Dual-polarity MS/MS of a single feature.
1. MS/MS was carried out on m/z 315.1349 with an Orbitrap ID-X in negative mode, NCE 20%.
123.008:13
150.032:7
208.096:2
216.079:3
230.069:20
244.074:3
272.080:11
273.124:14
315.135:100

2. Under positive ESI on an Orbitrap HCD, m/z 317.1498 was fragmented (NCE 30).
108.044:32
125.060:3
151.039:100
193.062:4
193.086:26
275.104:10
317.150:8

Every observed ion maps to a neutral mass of 316.1422 from 315.1349 as [M-H]-, 316.1425 from 317.1498 as [M+H]+.
Suggest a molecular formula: C17H20N2O4. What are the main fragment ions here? from the [M-H]- precursor, 273.124 C15H17N2O3-; 272.080 C14H12N2O4-; 230.069 C12H10N2O3-; 150.032 C8H6O3-. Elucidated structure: COc1cc(C(=O)NN=Cc2ccc(C)o2)ccc1OC(C)C.
